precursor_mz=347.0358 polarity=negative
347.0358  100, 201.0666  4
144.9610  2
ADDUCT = [M-H]-
FORMULA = C17H14Cl2N2O2
FRAGMENTS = 201.0666 C11H9N2O2-
SMILES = O=C(Nc1ccc(N2CCCC2=O)cc1)c1ccc(Cl)c(Cl)c1
INSTRUMENT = Orbitrap ID-X
COLLISION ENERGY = NCE 20
